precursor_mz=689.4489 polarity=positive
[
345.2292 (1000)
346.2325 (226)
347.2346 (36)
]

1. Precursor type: [2M+H]+
2. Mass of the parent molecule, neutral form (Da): 344.2212
3. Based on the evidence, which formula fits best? C19H28N4O2
4. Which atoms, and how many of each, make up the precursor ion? C38H57N8O4+
5. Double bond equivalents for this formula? 8
6. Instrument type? Bruker timsTOF Pro 2
7. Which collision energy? 20 eV
8. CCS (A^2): 279.9
